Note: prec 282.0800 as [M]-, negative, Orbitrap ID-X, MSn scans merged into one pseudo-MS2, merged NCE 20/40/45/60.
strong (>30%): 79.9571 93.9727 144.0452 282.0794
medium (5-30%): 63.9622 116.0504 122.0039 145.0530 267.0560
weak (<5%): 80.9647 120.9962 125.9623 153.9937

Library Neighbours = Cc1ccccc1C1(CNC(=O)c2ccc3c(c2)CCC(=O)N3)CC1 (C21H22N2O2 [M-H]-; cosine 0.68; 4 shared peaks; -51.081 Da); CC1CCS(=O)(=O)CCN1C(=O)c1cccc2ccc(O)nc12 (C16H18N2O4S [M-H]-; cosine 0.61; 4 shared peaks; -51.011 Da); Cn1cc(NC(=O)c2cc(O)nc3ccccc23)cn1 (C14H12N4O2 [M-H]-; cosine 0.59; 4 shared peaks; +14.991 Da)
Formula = C13H16NO4S+
Fragments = 267.0560 C12H13NO4S-, 145.0530 C9H7NO-, 144.0452 C9H6NO-, 122.0039 C3H6O3S-, 116.0504 C8H6N-, 93.9727 CH2O3S-, 79.9571 O3S-, 63.9622 O2S-
Diagnostic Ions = 79.9571 = SO3 radical anion
Smiles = c1cc2cc(OC)ccc2[n+](CCCS(=O)(=O)O)c1
Name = 3-(6-methoxyquinolin-1-ium-1-yl)propane-1-sulfonic acid
